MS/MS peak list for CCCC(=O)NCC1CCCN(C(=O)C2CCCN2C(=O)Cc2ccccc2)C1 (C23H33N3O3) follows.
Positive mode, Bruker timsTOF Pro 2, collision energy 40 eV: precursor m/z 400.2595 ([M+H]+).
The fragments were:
>30%: 70.065 [C4H8N+] / 185.166 [C10H21N2O+] / 188.108 [C12H14NO+]. 5-30%: 91.054 [C7H7+] / 98.097 [C6H12N+] / 216.103 [C13H14NO2+]. <5%: 115.123 [C6H15N2+] / 167.155 [C10H19N2+] / 195.150 [C11H19N2O+].
